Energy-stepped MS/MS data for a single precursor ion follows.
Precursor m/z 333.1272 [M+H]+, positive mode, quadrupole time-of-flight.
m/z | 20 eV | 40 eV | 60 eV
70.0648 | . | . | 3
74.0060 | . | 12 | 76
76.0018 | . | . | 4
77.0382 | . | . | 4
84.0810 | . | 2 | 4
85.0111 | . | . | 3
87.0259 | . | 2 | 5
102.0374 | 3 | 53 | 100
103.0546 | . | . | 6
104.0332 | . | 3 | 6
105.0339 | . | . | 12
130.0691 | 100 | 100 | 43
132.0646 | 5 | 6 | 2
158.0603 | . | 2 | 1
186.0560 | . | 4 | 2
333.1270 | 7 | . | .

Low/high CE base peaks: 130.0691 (C6H12NS+) / 102.0374 (C4H8NS+).
So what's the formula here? C17H20N2O3S
In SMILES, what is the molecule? Cc1nc(C(=O)OCCN2CCSCC2)c(-c2ccccc2)o1
